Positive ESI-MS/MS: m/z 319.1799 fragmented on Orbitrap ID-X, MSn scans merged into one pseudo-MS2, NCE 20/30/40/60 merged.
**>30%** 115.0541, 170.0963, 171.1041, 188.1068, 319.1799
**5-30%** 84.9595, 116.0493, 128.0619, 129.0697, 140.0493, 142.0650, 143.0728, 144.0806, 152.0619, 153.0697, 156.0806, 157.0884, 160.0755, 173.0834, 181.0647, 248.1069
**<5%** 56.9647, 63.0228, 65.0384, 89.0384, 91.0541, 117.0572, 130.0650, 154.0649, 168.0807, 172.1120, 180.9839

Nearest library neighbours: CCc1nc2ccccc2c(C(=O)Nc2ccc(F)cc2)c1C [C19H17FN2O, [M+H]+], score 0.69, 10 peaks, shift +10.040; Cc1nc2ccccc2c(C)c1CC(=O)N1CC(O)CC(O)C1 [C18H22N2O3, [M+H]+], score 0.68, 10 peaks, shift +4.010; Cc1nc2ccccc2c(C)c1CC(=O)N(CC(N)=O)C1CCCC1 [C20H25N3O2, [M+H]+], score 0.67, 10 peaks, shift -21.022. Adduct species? [M+H]+. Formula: C21H22N2O. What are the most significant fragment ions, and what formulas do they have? 181.0647 C13H9O+; 171.1041 C12H13N+; 170.0963 C12H12N+; 156.0806 C11H10N+; 153.0697 C12H9+; 152.0619 C12H8+; 143.0728 C10H9N+; 142.0650 C10H8N+. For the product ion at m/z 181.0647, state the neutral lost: C8H14N2. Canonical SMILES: CCc1nc2ccccc2c(C(=O)Nc2c(C)cccc2C)c1C. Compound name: N-(2,6-dimethylphenyl)-2-ethyl-3-methylquinoline-4-carboxamide.
